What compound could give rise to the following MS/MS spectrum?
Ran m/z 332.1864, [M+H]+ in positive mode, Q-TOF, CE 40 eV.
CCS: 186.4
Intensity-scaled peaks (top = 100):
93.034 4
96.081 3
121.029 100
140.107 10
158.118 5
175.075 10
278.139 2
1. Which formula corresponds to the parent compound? C19H25NO4
2. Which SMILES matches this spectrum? O=C(O)CC1CCCN(C(=O)c2ccc(OCC3CC3)cc2)CC1
